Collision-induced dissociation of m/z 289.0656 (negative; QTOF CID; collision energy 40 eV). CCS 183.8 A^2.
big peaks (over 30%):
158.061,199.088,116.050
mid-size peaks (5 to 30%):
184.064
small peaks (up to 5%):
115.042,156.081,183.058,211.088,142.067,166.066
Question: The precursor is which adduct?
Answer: [M-H]-
Question: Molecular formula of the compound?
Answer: C14H14N2O3S
Question: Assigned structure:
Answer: O=C(NC1(C(=O)O)CCSC1)c1ccc2cc[nH]c2c1
